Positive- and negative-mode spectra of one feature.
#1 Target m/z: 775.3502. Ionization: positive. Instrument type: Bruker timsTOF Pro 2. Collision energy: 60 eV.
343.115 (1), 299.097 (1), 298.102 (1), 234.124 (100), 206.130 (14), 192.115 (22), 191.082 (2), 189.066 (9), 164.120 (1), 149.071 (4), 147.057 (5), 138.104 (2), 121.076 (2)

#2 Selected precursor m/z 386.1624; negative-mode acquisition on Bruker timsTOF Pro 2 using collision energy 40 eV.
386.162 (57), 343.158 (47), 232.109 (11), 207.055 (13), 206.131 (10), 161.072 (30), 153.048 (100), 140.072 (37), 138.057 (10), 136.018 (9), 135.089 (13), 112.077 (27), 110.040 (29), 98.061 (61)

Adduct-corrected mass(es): 387.1715 from 775.3502 as [2M+H]+; 387.1697 from 386.1624 as [M-H]-.
So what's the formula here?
C19H22FN5O3
Base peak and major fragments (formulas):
from the [2M+H]+ precursor, 189.066 C10H9N2O2+, 149.071 C8H9N2O+
Assigned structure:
CCN1C(=O)CCC(C(=O)Nc2ccc(F)c(C(N)=O)c2)C1c1cnn(C)c1
Exam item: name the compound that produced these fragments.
N-(3-carbamoyl-4-fluorophenyl)-1-ethyl-2-(1-methyl-1H-pyrazol-4-yl)-6-oxopiperidine-3-carboxamide
